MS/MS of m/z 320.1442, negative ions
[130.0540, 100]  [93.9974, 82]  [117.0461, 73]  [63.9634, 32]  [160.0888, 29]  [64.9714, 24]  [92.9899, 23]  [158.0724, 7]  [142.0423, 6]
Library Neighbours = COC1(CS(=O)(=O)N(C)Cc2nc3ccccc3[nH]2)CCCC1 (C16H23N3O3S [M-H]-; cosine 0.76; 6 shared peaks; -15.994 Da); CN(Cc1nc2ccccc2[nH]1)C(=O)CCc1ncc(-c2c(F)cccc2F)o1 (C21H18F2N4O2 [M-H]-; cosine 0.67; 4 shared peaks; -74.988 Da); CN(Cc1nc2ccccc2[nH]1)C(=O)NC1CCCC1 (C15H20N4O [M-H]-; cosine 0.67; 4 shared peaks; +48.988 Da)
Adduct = [M-H]-
Neutral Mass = 321.1511
Formula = C16H23N3O2S
Groups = sulfonamide; benzene ring; imidazole
Smiles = CN(Cc1nc2ccccc2[nH]1)S(=O)(=O)CCC1CCCC1
Name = N-[(1H-1,3-benzodiazol-2-yl)methyl]-2-cyclopentyl-N-methylethane-1-sulfonamide
Instrument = Bruker timsTOF Pro 2
Collision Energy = 60 eV
Ccs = 172.1
